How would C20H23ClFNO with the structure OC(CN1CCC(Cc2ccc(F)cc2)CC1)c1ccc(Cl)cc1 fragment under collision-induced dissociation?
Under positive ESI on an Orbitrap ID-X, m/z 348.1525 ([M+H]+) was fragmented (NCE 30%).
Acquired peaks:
large, > 30 %: 330.1425. medium, 5–30 %: 139.0312, 348.1531. small, ≤ 5 %: 168.0579, 109.0450.
